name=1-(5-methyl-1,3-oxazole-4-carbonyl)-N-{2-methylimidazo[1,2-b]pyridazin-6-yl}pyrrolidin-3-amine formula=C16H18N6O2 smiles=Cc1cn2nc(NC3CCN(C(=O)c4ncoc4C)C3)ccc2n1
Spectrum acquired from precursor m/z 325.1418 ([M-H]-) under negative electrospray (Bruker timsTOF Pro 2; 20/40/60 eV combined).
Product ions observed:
325.142  999 = C16H17N6O2-
242.104  48 = C12H12N5O-
216.125  290 = C11H14N5-
214.109  40 = C11H12N5-
177.067  122 = C9H9N2O2-
147.068  631 = C7H7N4-
132.057  104 = C7H6N3-
131.049  93
